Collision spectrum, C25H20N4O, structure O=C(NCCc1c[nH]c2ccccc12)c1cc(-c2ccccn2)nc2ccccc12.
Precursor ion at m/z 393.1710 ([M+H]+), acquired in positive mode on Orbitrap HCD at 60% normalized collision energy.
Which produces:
117.070 7
130.065 4 C9H8N+
143.073 4 C10H9N+
144.080 57 C10H10N+
205.076 100 C14H9N2+
206.084 22 C14H10N2+
207.091 8 C14H11N2+
233.071 4 C15H9N2O+
250.097 15 C15H12N3O+
262.097 4 C16H12N3O+
